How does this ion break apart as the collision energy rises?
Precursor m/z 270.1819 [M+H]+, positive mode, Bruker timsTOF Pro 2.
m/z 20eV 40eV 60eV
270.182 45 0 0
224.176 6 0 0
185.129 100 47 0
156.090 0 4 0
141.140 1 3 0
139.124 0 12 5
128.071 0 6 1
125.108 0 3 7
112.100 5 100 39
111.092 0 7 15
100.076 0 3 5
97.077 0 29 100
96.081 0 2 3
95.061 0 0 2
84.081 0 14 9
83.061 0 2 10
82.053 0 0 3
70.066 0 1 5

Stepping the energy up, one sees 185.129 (C9H17N2O2+) lose its lead to 97.077 (C5H9N2+).
1. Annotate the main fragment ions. 185.129 C9H17N2O2+; 139.124 C8H15N2+; 112.100 C6H12N2+; 111.092 C6H11N2+; 97.077 C5H9N2+; 84.081 C5H10N+; 83.061 C4H7N2+
2. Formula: C13H23N3O3
3. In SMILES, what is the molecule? CC(C(=O)O)N1CCN(C(C)C(=O)NC2CC2)CC1
